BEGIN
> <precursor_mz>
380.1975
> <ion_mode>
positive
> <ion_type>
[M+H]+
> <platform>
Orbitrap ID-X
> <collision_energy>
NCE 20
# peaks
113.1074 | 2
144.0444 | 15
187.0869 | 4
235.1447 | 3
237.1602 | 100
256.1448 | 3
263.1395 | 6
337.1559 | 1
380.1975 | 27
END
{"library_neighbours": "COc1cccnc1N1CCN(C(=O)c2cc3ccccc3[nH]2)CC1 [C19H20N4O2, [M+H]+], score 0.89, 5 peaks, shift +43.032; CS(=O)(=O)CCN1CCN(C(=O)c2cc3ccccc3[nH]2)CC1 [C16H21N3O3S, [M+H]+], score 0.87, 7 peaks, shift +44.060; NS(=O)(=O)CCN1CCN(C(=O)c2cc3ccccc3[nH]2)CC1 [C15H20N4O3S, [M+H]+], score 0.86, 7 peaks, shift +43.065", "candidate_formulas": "C22H25N3O3 (+1.7 ppm), C19H32ClF2NS (-2.6 ppm), C20H30NO4P (-2.7 ppm); 31 CHNOPSFCl formulas within 5 ppm", "formula": "C22H25N3O3", "precursor_ion": "C22H26N3O3+", "smiles": "COc1ccc(OCCN2CCN(C(=O)c3cc4ccccc4[nH]3)CC2)cc1"}
